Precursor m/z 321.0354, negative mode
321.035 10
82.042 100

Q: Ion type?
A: [M-H]-
Q: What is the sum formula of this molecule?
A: C13H15BrN4O
Q: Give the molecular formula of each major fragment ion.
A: 82.042 C3H4N3-
Q: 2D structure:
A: Cc1c(Br)cccc1C(=O)NCCn1cnnc1C
Q: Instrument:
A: Bruker timsTOF Pro 2
Q: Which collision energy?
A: stepped 20/40/60 eV
Q: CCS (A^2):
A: 168.8
